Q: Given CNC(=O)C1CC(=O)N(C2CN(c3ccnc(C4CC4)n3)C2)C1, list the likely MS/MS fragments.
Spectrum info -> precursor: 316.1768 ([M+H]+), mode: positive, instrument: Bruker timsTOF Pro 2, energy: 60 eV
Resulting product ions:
(78.034, 81)
(80.049, 378)
(81.045, 305)
(92.049, 214)
(94.065, 83)
(107.060, 140)
(118.053, 53)
(119.061, 999)
(122.060, 107)
(126.056, 71)
(133.064, 205)
(148.087, 798)
(158.073, 127)
(174.104, 132)
